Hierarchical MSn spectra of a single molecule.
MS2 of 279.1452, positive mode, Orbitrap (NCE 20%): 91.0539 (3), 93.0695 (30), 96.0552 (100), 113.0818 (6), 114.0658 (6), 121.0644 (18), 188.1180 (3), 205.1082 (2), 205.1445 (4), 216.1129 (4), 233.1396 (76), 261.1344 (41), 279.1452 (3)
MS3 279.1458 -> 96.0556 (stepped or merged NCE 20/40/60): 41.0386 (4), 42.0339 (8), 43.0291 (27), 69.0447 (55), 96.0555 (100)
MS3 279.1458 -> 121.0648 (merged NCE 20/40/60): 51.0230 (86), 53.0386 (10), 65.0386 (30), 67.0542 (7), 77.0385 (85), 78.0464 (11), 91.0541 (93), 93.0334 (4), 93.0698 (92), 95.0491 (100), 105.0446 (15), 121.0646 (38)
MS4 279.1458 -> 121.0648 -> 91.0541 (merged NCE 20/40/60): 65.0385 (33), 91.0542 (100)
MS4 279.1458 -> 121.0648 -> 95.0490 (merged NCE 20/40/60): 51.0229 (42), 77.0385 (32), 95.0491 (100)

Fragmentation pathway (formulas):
C13H19N4O3+ -(C9H13NO3)-> C4H6N3+
C13H19N4O3+ -(C5H10N4O2)-> C8H9O+ -(CH2O)-> C7H7+
C13H19N4O3+ -(C5H10N4O2)-> C8H9O+ -(C2H2)-> C6H7O+
ADDUCT: [M+H]+
FORMULA: C13H18N4O3
SMILES: Cn1ncc(CNC(=O)C2(C(=O)O)CC3(CCC3)C2)n1
